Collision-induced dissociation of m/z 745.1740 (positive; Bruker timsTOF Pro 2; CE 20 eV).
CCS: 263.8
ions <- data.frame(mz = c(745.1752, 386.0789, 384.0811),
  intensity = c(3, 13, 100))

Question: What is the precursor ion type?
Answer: [2M+Na]+
Question: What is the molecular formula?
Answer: C17H19N3O2S2
Question: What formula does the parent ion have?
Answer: C34H38N6NaO4S4+
